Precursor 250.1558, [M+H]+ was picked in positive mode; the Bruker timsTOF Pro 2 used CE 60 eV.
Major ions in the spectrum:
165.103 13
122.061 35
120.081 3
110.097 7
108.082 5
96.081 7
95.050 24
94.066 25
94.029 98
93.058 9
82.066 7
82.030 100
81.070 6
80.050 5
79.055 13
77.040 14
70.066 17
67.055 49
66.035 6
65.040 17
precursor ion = C13H20N3O2+
formula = C13H19N3O2
rdbe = 6
groups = amide, tertiary amine, piperidine
smiles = C=CCNC(=O)CN1CCC(c2cnco2)CC1
